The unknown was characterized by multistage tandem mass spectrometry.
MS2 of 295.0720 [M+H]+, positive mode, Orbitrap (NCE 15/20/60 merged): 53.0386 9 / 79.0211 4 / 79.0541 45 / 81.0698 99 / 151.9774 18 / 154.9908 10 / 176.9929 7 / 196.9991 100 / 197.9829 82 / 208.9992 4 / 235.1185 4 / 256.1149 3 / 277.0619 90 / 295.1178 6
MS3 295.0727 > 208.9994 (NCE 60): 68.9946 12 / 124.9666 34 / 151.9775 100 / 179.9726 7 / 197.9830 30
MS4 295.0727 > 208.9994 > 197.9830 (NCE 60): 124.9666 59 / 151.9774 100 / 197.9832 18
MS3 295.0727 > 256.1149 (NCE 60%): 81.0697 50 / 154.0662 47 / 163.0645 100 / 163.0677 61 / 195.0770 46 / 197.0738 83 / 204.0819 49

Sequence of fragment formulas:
C11H14F3N2O2S+ -(C5H10O)-> C6H4F3N2OS+
{"formula": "C11H13F3N2O2S", "smiles": "O=C(NCC1(O)CCCC1)c1ncsc1C(F)(F)F", "name": "N-[(1-hydroxycyclopentyl)methyl]-5-(trifluoromethyl)-1,3-thiazole-4-carboxamide"}
